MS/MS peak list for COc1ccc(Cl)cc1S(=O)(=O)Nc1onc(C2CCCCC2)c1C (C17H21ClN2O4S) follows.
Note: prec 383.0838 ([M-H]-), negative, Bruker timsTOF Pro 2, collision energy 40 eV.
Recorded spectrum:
<pre>
{219.985, 100}
{141.004, 25}
{111.001, 20}
{141.982, 8}
{204.973, 7}
{383.084, 6}
{187.957, 4}
{77.966, 3}
</pre>
